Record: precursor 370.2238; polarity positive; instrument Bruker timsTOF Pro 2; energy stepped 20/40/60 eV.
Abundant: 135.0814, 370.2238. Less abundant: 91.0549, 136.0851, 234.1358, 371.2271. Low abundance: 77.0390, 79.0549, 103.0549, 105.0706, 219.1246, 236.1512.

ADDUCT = [M+H]+
FORMULA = C20H27N5O2
FRAGMENTS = 234.1358 C11H16N5O+; 219.1246 C11H15N4O+; 135.0814 C9H11O+; 105.0706 C8H9+; 103.0549 C8H7+; 91.0549 C7H7+; 79.0549 C6H7+
DIAGNOSTIC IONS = 91.0549 = benzyl/tropylium, 77.0390 = phenyl
GROUPS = amide; methoxy; secondary amine; benzene ring; pyrrolidine; pyrimidine
SMILES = COc1ccc(C)c(CNC2CCN(c3nc(C(N)=O)nc(C)c3C)C2)c1
NAME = 4-[(3R)-3-{[(5-methoxy-2-methylphenyl)methyl]amino}pyrrolidin-1-yl]-5,6-dimethylpyrimidine-2-carboxamide
